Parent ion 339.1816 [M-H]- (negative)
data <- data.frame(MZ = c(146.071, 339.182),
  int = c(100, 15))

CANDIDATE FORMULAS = C12H21FN10O (+1.4 ppm), C19H24N4O2 (-3.1 ppm), C19H29FO2S (+4.8 ppm); 19 CHNOPSFCl formulas within 5 ppm
FORMULA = C19H24N4O2
GROUPS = urea, pyridine, imidazole
SMILES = C1CCC2(C1)C(NC(=O)Nc1cc(C)c3nccn3c1)C1CCOC12
INSTRUMENT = Orbitrap ID-X
COLLISION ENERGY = 20% (normalized)
